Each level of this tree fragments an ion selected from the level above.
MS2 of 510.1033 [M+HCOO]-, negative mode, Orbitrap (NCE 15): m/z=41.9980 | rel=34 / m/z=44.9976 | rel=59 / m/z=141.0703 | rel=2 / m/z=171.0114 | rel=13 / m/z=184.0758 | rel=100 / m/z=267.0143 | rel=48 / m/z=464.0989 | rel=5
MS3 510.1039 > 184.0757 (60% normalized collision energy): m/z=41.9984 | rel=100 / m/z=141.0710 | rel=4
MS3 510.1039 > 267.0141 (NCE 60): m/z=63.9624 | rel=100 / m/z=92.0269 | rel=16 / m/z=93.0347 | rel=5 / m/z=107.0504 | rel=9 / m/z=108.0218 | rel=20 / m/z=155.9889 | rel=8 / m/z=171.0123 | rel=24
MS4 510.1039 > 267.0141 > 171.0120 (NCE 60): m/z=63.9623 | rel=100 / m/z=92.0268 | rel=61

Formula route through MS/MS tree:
C26H24NO6S2- -(C14H14O5S2)-> C12H10NO-
C26H24NO6S2- -(C14H13NO3)-> C12H11O3S2- -(C5H4S)-> C7H7O3S-
What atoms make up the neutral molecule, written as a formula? C25H23NO4S2. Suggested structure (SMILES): COc1ccc(S(=O)(=O)C(CNC(=O)Cc2cccc3ccccc23)c2cccs2)cc1.
